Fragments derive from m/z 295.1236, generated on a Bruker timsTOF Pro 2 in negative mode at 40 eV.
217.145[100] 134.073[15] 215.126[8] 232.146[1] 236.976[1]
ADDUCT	[M-H]-
FORMULA	C13H20N4O2S
GROUPS	sulfonamide; pyrrolidine
SMILES	CS(=O)(=O)N1CC(c2nc(C3CC3)n[nH]2)C(C2CC2)C1
